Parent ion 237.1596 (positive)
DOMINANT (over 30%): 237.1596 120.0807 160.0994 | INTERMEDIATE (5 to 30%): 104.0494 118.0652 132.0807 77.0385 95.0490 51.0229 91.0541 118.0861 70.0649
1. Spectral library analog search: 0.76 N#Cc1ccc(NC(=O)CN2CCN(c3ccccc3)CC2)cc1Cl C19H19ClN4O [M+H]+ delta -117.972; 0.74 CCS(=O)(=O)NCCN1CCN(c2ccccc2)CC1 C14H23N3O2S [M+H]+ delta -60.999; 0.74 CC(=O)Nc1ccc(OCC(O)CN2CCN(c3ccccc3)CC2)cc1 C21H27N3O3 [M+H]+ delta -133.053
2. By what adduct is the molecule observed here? [M+H]+
3. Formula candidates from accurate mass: C13H20N2O2 (-0.7 ppm), C8H21ClN6 (+3.0 ppm), C6H20N8S (-3.6 ppm)
4. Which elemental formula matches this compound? C13H20N2O2
5. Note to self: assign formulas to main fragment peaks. 160.0994 C10H12N2+, 120.0807 C8H10N+, 104.0494 C7H6N+
6. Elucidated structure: OCC(O)CN1CCN(c2ccccc2)CC1
7. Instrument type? Orbitrap ID-X, MSn scans merged into one pseudo-MS2
8. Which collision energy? NCE 20/40/45/60 merged
